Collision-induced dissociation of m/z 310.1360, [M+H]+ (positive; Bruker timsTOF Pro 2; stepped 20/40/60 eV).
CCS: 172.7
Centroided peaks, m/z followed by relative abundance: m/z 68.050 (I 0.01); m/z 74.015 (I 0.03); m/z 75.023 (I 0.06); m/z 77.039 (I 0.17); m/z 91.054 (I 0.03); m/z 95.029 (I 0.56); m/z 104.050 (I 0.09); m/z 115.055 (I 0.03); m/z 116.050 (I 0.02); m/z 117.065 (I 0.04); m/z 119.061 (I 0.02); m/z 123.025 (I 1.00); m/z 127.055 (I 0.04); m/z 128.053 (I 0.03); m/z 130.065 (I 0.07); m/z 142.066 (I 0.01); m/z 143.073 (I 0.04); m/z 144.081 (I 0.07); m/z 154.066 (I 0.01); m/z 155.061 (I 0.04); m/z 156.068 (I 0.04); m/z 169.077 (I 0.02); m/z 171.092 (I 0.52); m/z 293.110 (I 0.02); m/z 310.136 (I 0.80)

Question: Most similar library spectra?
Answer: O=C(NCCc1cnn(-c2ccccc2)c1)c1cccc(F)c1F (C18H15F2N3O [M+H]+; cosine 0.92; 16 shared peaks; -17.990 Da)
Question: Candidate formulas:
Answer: C18H16FN3O (+3.2 ppm), C10H15N9O3 (-3.4 ppm), C13H19N5O2S (+9.0 ppm); 33 CHNOPSFCl formulas within 10 ppm
Question: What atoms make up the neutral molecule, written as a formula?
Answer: C18H16FN3O
Question: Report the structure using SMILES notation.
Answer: O=C(NCCc1cnn(-c2ccccc2)c1)c1cccc(F)c1
Question: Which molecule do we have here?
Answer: 3-fluoro-N-[2-(1-phenyl-1H-pyrazol-4-yl)ethyl]benzamide
